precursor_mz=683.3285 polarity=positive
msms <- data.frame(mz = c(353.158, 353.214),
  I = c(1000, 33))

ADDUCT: [2M+Na]+
FORMULA: C17H22N4O3
FRAGMENTS: 353.158 C17H22N4NaO3+
INSTRUMENT: Bruker timsTOF Pro 2
COLLISION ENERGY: 20/40/60 eV combined
CCS: 266.5
